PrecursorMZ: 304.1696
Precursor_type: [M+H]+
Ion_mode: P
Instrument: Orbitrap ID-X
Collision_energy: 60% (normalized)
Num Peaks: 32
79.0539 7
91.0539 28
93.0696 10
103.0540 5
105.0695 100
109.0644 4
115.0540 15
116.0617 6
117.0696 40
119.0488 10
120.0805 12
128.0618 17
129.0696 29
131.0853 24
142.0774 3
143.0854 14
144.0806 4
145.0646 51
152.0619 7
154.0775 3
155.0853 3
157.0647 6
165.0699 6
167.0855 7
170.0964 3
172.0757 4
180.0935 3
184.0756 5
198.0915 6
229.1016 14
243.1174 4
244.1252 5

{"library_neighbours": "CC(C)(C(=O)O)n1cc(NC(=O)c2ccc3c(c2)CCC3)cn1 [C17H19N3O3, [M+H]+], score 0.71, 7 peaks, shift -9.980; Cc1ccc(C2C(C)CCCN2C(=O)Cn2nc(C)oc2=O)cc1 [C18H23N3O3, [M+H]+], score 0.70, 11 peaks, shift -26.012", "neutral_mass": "303.1623", "candidate_formulas": "C21H21NO (0.0 ppm), C13H22F5NO (+0.6 ppm), C13H23ClFN5 (-0.9 ppm), C8H20F3N7O2 (-2.4 ppm), C9H24F2N5O2P (-4.1 ppm); 10 CHNOPSFCl formulas within 5 ppm", "formula": "C21H21NO", "diagnostic_ions": "91.0539 = benzyl/tropylium", "class": "Organoheterocyclic compounds > Piperidines > Piperidinones", "smiles": "Cc1ccc(C=C2CNCC(=Cc3ccc(C)cc3)C2=O)cc1", "name": "Ubiquitin Isopeptidase Inhibitor II, F6"}
